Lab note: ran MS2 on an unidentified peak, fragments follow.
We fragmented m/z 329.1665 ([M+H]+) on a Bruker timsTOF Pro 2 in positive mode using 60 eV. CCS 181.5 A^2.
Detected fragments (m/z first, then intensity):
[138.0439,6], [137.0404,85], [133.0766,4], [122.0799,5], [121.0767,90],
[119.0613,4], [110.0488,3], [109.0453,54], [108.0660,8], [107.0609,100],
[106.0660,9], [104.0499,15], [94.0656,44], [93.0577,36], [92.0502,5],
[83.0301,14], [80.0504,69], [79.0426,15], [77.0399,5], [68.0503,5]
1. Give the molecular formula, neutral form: C19H21FN2O2
2. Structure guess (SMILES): Cc1ccc(C(=O)N(Cc2ccncc2)CC2CCCO2)c(F)c1
3. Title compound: 2-fluoro-4-methyl-N-[(oxolan-2-yl)methyl]-N-[(pyridin-4-yl)methyl]benzamide
